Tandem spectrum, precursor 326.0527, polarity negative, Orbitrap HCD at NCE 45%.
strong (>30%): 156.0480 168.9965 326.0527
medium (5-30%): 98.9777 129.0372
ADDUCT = [M-H]-
NEUTRAL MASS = 327.0608
FORMULA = C14H15ClFN3OS
SMILES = CC(C)(C)C(=O)c1sc(Nc2ccc(F)c(Cl)c2)nc1N
NAME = 1-[4-amino-2-(3-chloro-4-fluoroanilino)-1,3-thiazol-5-yl]-2,2-dimethyl-1-propanone
